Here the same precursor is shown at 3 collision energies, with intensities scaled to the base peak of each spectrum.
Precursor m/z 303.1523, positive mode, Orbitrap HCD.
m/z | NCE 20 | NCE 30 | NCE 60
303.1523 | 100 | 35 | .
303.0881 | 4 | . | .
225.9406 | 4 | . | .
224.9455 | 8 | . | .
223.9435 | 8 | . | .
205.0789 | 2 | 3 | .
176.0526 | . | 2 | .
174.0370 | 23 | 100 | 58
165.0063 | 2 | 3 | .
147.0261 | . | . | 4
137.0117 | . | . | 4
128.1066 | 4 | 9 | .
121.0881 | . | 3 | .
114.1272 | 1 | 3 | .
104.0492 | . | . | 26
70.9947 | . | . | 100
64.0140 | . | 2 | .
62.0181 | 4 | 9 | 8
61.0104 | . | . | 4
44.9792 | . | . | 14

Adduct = [M+H]+
Fragments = 174.0370 C10H8NS+
Formula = C17H22N2OS
Smiles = c1ccc(-c2nc(CN(C)CC3CCCCO3)cs2)cc1
